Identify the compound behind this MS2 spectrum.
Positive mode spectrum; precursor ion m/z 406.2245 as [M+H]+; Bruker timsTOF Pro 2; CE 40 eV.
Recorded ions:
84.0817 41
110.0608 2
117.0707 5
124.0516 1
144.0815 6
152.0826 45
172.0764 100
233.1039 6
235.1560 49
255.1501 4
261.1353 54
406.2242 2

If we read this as [M+H]+, the neutral should be 406.2245 - 1.0073 = 405.2172 Da.
Accurate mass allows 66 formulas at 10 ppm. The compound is C23H27N5O2 (+1.8 ppm, 13 rings plus double bonds).
Breaking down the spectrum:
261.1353 C13H17N4O2+, loss of C10H11N
235.1560 C12H19N4O+, loss of C11H9NO
172.0764 C11H10NO+, loss of C12H18N4O
152.0826 C7H10N3O+, loss of C16H18N2O
84.0817 C5H10N+, loss of C18H18N4O2; tetrahydropyridinium (piperidine type)
Structural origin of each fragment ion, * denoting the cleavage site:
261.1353 *C(=O)N1CCCC(n2ncc(N3CCC3)cc2=O)C1
235.1560 *N1CCCC(n2ncc(N3CCC3)cc2=O)C1
172.0764 *C(=O)c1cc2c(C)cc(C)cc2[nH]1
152.0826 *n1ncc(N2CCC2)cc1=O
Output: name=5-(azetidin-1-yl)-2-[1-(4,6-dimethyl-1H-indole-2-carbonyl)piperidin-3-yl]-2,3-dihydropyridazin-3-one; formula=C23H27N5O2; smiles=Cc1cc(C)c2cc(C(=O)N3CCCC(n4ncc(N5CCC5)cc4=O)C3)[nH]c2c1
